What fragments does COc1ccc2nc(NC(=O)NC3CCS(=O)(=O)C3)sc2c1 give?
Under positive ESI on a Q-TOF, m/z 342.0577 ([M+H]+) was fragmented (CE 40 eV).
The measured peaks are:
209.020 69
207.023 999
191.999 117
183.040 52
181.044 902
180.012 36
179.028 56
166.020 264
138.025 28
CCS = 177.2
